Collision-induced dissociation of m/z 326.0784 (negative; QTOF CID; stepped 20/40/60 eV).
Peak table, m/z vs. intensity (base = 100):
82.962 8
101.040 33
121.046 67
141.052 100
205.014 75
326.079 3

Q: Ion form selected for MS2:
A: [M-H]-
Q: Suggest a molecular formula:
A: C14H15F2N3O2S
Q: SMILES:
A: C1(c2n[nH]c(CS(=O)(=O)Cc3ccc(C(F)F)cc3)n2)CC1
